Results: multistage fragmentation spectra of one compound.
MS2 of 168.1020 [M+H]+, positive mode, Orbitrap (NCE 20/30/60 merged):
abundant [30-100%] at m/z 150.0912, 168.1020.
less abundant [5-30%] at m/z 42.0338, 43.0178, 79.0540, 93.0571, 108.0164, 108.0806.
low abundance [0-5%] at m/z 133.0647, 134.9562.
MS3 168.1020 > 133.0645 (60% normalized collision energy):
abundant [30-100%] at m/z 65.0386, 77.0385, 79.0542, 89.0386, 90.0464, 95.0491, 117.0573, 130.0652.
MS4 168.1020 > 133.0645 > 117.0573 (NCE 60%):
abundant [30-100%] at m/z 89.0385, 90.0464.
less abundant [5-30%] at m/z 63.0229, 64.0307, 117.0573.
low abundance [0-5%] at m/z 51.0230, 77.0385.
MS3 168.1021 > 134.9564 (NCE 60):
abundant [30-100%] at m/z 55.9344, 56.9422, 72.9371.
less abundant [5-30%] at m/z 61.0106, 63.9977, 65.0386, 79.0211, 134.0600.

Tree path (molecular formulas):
C9H14NO2+ -(H5NO)-> C9H9O+
{"formula": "C9H13NO2", "class": "Pyridines and derivatives / Hydropyridines", "smiles": "CC(=O)C1=C(C)NC(C)CC1=O"}
